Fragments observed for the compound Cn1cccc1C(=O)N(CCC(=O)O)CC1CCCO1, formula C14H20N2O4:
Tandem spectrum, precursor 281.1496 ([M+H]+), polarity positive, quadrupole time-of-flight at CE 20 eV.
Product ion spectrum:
high, over 30%: [108.045 [C6H6NO+]]
mid, 5 to 30%: [114.092 [C6H12NO+] 200.092 [C9H14NO4+] 281.150 [C14H21N2O4+]]
low, up to 5%: [156.103 [C8H14NO2+] 182.082 [C9H12NO3+]]
Ion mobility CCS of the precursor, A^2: 160.6
